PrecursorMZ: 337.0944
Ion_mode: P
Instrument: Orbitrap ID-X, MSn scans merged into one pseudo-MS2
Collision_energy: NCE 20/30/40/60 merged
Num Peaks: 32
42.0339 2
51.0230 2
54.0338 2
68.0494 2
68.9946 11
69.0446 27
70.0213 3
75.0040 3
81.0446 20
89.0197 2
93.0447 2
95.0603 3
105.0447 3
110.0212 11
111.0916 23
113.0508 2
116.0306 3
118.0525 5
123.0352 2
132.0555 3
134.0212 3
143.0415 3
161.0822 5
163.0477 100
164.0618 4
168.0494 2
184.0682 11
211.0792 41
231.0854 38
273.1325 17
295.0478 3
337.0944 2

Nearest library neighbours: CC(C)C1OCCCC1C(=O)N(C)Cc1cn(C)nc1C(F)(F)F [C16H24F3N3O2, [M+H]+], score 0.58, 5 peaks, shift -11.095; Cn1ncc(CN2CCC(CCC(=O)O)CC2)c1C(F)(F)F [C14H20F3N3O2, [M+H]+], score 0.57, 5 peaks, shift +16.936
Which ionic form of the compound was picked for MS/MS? [M+H]+
Give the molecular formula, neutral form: C12H15F3N4O2S
Fragmentation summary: 163.0477 C6H6F3N2+; 111.0916 C6H11N2+; 69.0446 C3H5N2+
So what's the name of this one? 1-methyl-5-({[1-(propan-2-yl)-1H-imidazol-2-yl]sulfonyl}methyl)-3-(trifluoromethyl)-1H-pyrazole
Assigned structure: CC(C)n1ccnc1S(=O)(=O)Cc1cc(C(F)(F)F)nn1C
